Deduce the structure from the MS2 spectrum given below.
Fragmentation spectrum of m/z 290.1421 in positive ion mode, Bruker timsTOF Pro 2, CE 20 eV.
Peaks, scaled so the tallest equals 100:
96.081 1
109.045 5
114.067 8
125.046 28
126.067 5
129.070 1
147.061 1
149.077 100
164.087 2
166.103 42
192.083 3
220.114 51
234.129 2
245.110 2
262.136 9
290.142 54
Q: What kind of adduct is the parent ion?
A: [M+H]+
Q: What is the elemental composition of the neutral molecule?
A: C14H16FN5O
Q: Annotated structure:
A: O=C(CCc1nn[nH]n1)N1CCCC1c1cccc(F)c1
